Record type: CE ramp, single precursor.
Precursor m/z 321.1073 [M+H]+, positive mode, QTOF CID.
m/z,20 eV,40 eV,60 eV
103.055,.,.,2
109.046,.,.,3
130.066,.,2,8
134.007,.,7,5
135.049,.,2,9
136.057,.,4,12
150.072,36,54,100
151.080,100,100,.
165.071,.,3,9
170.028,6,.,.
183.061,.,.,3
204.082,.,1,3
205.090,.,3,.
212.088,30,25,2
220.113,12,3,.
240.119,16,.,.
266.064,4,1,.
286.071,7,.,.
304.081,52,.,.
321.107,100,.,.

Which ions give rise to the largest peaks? 304.081 C16H15FNO2S+, 240.119 C16H15FN+, 212.088 C14H11FN+, 150.072 C9H9FN+, 136.057 C8H7FN+
Which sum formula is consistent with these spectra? C16H17FN2O2S
What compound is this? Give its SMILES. NS(=O)(=O)c1ccccc1CN1CCCc2cccc(F)c21
